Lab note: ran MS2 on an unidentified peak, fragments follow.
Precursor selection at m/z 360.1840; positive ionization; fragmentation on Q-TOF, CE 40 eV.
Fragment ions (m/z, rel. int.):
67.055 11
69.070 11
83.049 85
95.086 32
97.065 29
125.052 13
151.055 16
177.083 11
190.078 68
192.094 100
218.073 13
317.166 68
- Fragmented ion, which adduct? [M+H]+
- Molecular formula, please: C18H22FN5O2
- What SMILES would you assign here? c1c(-n2nnnc2C2CC2)ccc(F)c1NC(=O)C(C)C1CCOCC1
